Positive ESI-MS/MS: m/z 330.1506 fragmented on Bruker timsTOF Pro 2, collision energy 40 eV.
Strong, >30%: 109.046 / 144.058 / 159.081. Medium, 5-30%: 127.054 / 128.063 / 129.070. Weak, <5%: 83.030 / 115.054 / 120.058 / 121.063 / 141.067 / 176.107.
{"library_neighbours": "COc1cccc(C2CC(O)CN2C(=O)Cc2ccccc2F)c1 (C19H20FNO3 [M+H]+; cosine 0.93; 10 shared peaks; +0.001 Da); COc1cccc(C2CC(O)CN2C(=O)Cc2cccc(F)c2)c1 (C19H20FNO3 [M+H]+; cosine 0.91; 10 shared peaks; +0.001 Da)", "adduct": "[M+H]+", "formula": "C19H20FNO3", "precursor_ion": "C19H21FNO3+", "diagnostic_ions": "109.046 = fluorobenzyl", "name": "2-(4-fluorophenyl)-1-[4-hydroxy-2-(3-methoxyphenyl)pyrrolidin-1-yl]ethan-1-one", "smiles": "COc1cccc(C2CC(O)CN2C(=O)Cc2ccc(F)cc2)c1"}
